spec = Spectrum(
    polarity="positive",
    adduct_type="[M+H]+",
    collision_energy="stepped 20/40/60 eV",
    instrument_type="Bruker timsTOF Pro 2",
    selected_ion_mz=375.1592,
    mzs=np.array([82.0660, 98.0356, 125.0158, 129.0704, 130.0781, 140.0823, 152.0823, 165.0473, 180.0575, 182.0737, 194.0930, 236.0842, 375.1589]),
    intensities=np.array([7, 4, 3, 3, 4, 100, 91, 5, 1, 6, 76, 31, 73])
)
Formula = C19H23ClN4O2
Groups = amide, benzene ring, pyrrolidine, aryl chloride
Smiles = O=C(CCn1nc2n(c1=O)CCCC2)N1CCC(c2ccc(Cl)cc2)C1
